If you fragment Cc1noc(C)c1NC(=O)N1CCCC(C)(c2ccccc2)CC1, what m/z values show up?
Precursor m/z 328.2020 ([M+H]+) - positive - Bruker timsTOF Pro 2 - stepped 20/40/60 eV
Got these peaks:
**INTENSE** 328.2023 [C19H26N3O2+] / 216.1387 [C14H18NO+] / 105.0703 [C8H9+] / 91.0546 [C7H7+]
**MODERATE** 131.0859 [C10H11+] / 117.0701 [C9H9+]
Collision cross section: 176.7
